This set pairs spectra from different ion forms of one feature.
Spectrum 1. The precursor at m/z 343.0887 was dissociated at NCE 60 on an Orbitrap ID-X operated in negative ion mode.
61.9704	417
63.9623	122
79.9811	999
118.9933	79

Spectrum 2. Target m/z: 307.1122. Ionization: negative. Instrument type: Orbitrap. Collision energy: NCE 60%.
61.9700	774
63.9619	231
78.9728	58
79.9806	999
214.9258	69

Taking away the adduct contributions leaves 308.1193 from 343.0887 as [M+Cl]-; 308.1195 from 307.1122 as [M-H]-.
Question: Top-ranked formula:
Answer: C15H20N2O3S
Question: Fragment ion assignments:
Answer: from the [M-H]- precursor, 79.9806 H2NO2S-, 78.9728 HNO2S-, 63.9619 O2S-, 61.9700 NOS-
Question: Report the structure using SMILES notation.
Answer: Cc1cccc(C2(C(=O)N3CCC(S(N)(=O)=O)C3)CC2)c1
Question: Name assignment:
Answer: 1-[1-(3-methylphenyl)cyclopropanecarbonyl]pyrrolidine-3-sulfonamide
